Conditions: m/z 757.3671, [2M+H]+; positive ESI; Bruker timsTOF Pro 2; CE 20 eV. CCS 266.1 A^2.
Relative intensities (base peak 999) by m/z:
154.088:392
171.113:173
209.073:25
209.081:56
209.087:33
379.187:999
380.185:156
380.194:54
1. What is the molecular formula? C19H26N2O6
2. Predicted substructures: carboxylic acid; amide; lactam; methoxy; benzene ring
3. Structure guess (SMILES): COc1ccc(C(CC(=O)O)NC(=O)CN2CCCCCC2=O)cc1OC
4. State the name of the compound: 3-(3,4-dimethoxyphenyl)-3-[2-(2-oxoazepan-1-yl)acetamido]propanoic acid
